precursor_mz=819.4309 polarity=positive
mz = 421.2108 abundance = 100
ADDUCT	[2M+Na]+
NEUTRAL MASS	398.2206
FORMULA	C23H30N2O4
RDBE	10
INSTRUMENT	Bruker timsTOF Pro 2
COLLISION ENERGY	60 eV
CCS	288.2
